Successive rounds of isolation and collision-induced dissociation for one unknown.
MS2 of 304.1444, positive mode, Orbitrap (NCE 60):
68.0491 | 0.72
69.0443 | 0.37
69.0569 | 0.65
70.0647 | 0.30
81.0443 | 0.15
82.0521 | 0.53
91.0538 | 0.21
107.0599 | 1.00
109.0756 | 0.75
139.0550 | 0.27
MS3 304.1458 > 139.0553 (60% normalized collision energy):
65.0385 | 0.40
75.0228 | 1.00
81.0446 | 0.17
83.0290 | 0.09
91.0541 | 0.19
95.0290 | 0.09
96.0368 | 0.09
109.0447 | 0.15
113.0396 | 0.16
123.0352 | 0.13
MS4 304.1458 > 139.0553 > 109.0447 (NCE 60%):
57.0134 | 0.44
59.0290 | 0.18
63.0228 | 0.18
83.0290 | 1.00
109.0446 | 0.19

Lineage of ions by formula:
C16H19FN3O2+ -(C8H11N3O)-> C8H8FO+ -(CH2O)-> C7H6F+
Question: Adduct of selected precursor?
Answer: [M+H]+
Question: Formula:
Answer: C16H18FN3O2
Question: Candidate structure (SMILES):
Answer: O=C(C(C)Oc1ccccc1F)N1CC(Cn2ccnc2)C1
Question: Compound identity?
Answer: 2-(2-fluorophenoxy)-1-{3-[(1H-imidazol-1-yl)methyl]azetidin-1-yl}propan-1-one
